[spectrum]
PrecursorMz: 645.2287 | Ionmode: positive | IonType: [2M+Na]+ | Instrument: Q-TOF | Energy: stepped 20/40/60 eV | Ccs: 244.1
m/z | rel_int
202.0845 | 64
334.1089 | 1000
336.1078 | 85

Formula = C15H21NO4S
Smiles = O=C(CS(=O)(=O)C1CCCC1)Nc1ccc(CCO)cc1
Name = 2-(cyclopentanesulfonyl)-N-[4-(2-hydroxyethyl)phenyl]acetamide
